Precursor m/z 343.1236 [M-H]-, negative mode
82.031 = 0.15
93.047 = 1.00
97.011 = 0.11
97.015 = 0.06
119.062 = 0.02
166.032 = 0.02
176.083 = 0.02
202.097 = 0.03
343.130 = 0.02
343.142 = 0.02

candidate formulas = C17H20N4O2S (+0.5 ppm), C14H27ClFO4P (-3.1 ppm), C10H17FN10OS (+5.0 ppm), C12H18ClFN8O (+9.5 ppm); 69 CHNOPSFCl formulas within 10 ppm
formula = C17H20N4O2S
rdbe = 10
groups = amide, tertiary amine, pyridine, piperazine, thiophene
smiles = Cc1ccc(C(=O)N2CCN(CC(=O)Nc3ccncc3)CC2)s1
name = 2-[4-(5-methylthiophene-2-carbonyl)piperazin-1-yl]-N-(pyridin-4-yl)acetamide
instrument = Bruker timsTOF Pro 2
collision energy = 40 eV
ccs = 191.8
